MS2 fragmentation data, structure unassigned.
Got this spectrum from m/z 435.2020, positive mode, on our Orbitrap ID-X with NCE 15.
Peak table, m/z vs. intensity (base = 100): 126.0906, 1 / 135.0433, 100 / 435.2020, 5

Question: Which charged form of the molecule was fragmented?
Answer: [M+H]+
Question: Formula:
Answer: C24H26N4O4
Question: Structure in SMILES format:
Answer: Cc1ccccc1-c1noc(CC2CCCN(C(=O)NCc3ccc4c(c3)OCO4)C2)n1
